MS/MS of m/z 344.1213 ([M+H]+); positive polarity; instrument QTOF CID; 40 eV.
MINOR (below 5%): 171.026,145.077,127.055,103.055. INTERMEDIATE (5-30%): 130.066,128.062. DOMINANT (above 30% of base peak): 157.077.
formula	C18H15F2N3O2
smiles	O=C(NCc1ccc(-n2cccn2)cc1)c1ccccc1OC(F)F
